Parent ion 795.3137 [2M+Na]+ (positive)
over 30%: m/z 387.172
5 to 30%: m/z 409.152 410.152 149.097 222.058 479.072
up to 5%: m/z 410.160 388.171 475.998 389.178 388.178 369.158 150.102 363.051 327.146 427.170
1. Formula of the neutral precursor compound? C24H22N2O3
2. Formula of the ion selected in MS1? C48H44N4NaO6+
3. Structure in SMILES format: Cc1c(OC)cc(C)c(NC(=O)c2cccc(Oc3ccc(C#N)cc3)c2)c1C
4. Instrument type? Bruker timsTOF Pro 2
5. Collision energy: 60 eV
6. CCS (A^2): 263.2
